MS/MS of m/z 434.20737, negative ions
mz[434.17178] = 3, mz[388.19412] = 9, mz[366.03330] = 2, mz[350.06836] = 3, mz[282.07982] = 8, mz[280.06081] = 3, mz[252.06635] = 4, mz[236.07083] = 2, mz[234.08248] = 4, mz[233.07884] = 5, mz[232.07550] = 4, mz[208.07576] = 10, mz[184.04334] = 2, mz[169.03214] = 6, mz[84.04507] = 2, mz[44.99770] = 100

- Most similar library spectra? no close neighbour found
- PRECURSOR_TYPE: [M+HCOO]-
- what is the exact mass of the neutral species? 389.2103
- Possible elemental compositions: C24H27N3O2 (-3.0 ppm), C17H32F4NO2P (-3.9 ppm), C14H30F3N5O2S (+5.0 ppm); 32 CHNOPSFCl formulas within 5 ppm
- Determine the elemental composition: C24H27N3O2
- Assign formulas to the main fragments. 232.07550 C16H10NO-, 208.07576 C14H10NO-
- Mass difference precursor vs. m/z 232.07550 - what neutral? C9H18N2O3
- Propose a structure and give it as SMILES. O=C(C1CC1)N1CCN(C(=O)C(c2ccccc2)N2CCc3ccccc32)CC1
- Instrument: Orbitrap ID-X
- Energy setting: merged NCE 15/20/60
